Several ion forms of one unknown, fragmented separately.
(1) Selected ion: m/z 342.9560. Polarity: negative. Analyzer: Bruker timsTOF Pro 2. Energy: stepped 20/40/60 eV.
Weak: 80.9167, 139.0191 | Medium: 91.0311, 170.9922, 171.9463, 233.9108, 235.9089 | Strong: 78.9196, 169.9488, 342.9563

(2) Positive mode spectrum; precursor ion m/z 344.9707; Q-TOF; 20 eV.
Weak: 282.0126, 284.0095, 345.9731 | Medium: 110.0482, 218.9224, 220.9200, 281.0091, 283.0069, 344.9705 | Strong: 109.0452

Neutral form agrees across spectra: 343.9633 from 342.9560 as [M-H]-; 343.9634 from 344.9707 as [M+H]+.
{"formula": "C12H10BrFN2O2S", "fragments": "from the [M-H]- precursor, 233.9108 C5H3BrN2O2S-, 170.9922 C7H4FO2S-, 169.9488 C5H3BrN2-, 78.9196 Br-", "smiles": "c1ccc(CS(=O)(=O)Nc2ncccc2Br)cc1F"}
